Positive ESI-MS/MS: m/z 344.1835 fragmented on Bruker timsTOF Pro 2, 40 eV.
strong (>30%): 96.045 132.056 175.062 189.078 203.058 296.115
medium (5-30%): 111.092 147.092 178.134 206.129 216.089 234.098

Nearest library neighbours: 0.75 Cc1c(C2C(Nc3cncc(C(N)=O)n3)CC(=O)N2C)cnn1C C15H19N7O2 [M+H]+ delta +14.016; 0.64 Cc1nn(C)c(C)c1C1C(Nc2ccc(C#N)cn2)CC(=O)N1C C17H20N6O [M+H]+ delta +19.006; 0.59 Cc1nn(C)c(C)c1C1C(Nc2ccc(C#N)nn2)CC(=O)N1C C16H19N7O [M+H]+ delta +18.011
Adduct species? [M+H]+
Which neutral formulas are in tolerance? C14H30ClNO6 (+0.2 ppm), C16H21N7O2 (+1.6 ppm), C13H27F2N3O3S (+6.1 ppm), C13H25N7O2S (-8.2 ppm); 41 CHNOPSFCl formulas within 10 ppm
Give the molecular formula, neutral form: C16H21N7O2
Give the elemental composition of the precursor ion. C16H22N7O2+
Q: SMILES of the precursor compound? Cc1nn(C)c(C)c1C1C(Nc2cncc(C(N)=O)n2)CC(=O)N1C
